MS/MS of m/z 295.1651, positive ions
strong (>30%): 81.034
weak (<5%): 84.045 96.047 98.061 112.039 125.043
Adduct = [M+H]+
Formula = C15H22N2O4
Smiles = CCC(C)(O)CNC(=O)C1CC(=O)N(Cc2ccco2)C1
Instrument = Bruker timsTOF Pro 2
Collision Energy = 60 eV
Ccs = 164.6
